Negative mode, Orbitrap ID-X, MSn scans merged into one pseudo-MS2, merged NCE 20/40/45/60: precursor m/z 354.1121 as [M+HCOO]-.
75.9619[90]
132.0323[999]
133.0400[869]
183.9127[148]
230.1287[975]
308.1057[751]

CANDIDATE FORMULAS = C9H19F4N3O2S (+1.6 ppm), C12H21F2N3S2 (-1.9 ppm), C16H20ClNO3 (+2.3 ppm), C14H19N3O3S (-2.6 ppm); 18 CHNOPSFCl formulas within 5 ppm
FORMULA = C14H19N3O3S
GROUPS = sulfonamide; benzene ring; piperidine
SMILES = CS(=O)(=O)N1CCC(CNc2nc3ccccc3o2)CC1
